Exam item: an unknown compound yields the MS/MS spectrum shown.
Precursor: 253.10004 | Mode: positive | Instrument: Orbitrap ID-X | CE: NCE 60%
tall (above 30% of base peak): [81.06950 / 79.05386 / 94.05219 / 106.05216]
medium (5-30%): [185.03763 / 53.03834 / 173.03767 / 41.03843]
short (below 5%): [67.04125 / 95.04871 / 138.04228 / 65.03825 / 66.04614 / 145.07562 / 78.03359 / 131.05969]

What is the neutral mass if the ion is [M+H-H2O]+? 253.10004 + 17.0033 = 270.1033 Da.
formula_candidates=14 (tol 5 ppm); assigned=C12H18N2O3S; error=-1.8 ppm; rdbe=5
Main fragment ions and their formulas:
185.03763 C7H9N2O2S+, loss of C5H8
173.03767 C6H9N2O2S+, loss of C6H8
106.05216 C6H6N2+, loss of C6H11O2S
94.05219 C5H6N2+, loss of C7H11O2S
81.06950 C6H9+, loss of C6H8N2O2S
79.05386 C6H7+, loss of C6H10N2O2S
53.03834 C4H5+, loss of C8H12N2O2S
Annotated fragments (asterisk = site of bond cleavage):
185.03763 *CNc1ccc(S(C)(=O)=O)cn1
173.03767 *Nc1ccc(S(C)(=O)=O)cn1
106.05216 *CNc1ccc(*)cn1
94.05219 *Nc1ccc(*)cn1
Match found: C12H18N2O3S / CS(=O)(=O)c1ccc(NCC2(O)CCCC2)nc1
